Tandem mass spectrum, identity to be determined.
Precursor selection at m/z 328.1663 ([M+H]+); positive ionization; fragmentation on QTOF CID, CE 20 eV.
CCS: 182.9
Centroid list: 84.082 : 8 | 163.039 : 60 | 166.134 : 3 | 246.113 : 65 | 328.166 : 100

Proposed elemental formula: C18H21N3O3. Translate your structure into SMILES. c1(CC(=O)O)ccc(C(=O)N2CCCC(n3cc(C)cn3)C2)cc1.
